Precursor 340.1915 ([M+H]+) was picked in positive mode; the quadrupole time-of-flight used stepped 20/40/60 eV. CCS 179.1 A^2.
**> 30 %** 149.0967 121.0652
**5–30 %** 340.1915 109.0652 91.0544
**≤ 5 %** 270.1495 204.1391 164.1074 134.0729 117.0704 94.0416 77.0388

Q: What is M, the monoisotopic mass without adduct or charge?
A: 339.1834
Q: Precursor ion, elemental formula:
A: C21H26NO3+
Q: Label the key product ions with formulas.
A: 149.0967 C10H13O+; 121.0652 C8H9O+; 109.0652 C7H9O+
Q: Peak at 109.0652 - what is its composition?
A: C7H9O+
Q: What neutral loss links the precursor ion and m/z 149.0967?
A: C11H13NO2
Q: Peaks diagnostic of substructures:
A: 91.0544 = benzyl/tropylium; 77.0388 = phenyl
Q: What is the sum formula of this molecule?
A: C21H25NO3
Q: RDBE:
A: 10
Q: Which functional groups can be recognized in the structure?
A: amide; methoxy; benzene ring; morpholine
Q: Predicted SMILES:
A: c1(C(C)(C)C(=O)N2CCOC(c3ccccc3)C2)ccc(OC)cc1
Q: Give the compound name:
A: 2-(4-methoxyphenyl)-2-methyl-1-(2-phenylmorpholin-4-yl)propan-1-one
